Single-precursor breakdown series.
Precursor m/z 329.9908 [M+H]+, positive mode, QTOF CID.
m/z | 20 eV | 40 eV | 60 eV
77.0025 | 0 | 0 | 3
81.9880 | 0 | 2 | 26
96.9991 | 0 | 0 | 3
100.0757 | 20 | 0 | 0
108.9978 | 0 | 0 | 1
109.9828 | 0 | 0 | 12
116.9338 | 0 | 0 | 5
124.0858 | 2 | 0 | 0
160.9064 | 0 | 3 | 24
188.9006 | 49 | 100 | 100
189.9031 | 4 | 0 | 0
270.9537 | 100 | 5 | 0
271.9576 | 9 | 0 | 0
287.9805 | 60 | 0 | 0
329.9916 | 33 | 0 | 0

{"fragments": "287.9805 C9H11BrN3OS+, 270.9537 C9H8BrN2OS+, 160.9064 C4H2BrS+, 100.0757 C5H10NO+, 81.9880 C4H2S+", "formula": "C11H12BrN3O2S", "smiles": "CC(=O)NC(C)(C)c1noc(-c2sccc2Br)n1"}
